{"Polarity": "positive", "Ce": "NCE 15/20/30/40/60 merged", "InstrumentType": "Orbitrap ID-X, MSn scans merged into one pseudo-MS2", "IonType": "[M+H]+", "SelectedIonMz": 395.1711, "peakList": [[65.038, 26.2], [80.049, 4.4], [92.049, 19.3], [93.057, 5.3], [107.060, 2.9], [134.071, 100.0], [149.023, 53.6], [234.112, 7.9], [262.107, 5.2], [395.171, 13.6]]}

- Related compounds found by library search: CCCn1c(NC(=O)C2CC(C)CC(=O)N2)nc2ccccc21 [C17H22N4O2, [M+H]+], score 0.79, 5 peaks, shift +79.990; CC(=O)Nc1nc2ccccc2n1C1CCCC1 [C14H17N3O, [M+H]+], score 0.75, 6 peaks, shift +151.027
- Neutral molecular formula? C21H22N4O4
- Name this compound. N-(1H-1,3-BENZODIAZOL-2-YL)-2-[(2H-1,3-BENZODIOXOL-5-YL)FORMAMIDO]-3-METHYLPENTANAMIDE
- Any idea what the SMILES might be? CCC(C)C(NC(=O)c1ccc2c(c1)OCO2)C(=O)Nc1nc2ccccc2[nH]1
